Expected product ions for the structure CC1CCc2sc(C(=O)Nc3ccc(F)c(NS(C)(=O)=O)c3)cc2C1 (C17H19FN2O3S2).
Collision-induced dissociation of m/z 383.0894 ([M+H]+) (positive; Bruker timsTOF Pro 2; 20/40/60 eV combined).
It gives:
strong (>30%): 179.053 383.090 [C17H20FN2O3S2+]
medium (5-30%): 97.011 [C5H5S+] 153.074 [C9H13S+]
weak (<5%): 117.070 137.006 [C7H5OS+]
